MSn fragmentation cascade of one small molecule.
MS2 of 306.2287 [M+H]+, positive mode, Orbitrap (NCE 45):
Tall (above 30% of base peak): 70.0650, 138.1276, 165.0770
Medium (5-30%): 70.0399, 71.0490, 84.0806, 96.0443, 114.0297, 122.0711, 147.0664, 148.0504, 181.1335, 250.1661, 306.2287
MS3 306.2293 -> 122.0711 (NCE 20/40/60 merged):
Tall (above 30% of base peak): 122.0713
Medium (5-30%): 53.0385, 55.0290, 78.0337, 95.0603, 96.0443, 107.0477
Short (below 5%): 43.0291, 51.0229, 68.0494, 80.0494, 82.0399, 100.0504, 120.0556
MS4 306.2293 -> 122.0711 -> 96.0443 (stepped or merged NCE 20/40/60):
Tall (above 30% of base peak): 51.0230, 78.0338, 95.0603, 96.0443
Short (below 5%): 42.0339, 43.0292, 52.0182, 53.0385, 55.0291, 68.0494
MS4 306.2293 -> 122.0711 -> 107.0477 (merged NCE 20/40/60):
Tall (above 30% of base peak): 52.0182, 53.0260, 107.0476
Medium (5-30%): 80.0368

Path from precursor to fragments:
C16H28N5O+ -(C10H20N2O)-> C6H8N3+ -(CH3)-> C5H5N3+
formula: C16H27N5O
smiles: CC(C)(C)n1cnc(C(=O)NC2CC(N3CCCCC3)C2)n1
name: 1-tert-butyl-N-[3-(piperidin-1-yl)cyclobutyl]-1H-1,2,4-triazole-3-carboxamide
